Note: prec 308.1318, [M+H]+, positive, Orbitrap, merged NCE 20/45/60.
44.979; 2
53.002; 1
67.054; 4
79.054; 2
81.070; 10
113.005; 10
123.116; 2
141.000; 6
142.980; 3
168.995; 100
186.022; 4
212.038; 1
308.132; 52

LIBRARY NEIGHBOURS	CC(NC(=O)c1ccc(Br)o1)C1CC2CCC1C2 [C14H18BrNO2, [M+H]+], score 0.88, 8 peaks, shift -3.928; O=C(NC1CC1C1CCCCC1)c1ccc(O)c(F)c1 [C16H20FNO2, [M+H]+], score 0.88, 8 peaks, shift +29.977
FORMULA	C16H21NO3S
FRAGMENTS	186.022 C7H8NO3S+, 168.995 C7H5O3S+, 141.000 C6H5O2S+, 113.005 C5H5OS+, 81.070 C6H9+, 67.054 C5H7+
GROUPS	amide, pyrrolidine, thiophene
SMILES	CC1CC2CCCCC2N1C(=O)c1scc2c1OCCO2
